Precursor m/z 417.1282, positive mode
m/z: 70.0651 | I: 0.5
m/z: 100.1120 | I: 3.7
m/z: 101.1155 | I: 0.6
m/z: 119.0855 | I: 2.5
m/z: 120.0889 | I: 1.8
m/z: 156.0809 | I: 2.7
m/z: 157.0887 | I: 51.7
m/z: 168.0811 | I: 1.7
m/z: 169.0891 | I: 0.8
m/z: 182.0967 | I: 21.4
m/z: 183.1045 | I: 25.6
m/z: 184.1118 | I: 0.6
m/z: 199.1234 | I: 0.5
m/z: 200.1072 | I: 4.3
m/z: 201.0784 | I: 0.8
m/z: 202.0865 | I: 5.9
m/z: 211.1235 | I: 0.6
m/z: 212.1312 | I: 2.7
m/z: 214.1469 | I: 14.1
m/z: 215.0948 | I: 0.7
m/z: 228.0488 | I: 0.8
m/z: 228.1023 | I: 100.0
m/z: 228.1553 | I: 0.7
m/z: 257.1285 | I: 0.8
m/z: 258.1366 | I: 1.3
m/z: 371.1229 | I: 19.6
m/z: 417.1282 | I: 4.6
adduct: [M+H]+
candidate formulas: C21H21FN2O4S (+0.8 ppm), C10H22Cl2N10O4 (+1.6 ppm), C9H21F5N8OS2 (+2.2 ppm), C24H20F4S (-3.0 ppm), C14H18F2N8O3S (+4.5 ppm); 112 CHNOPSFCl formulas within 5 ppm
formula: C21H21FN2O4S
smiles: CN(C1CCc2c(CC(=O)O)c3ccccc3n2C1)S(=O)(=O)c1ccc(F)cc1
instrument: Orbitrap ID-X
collision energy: 30% (normalized)
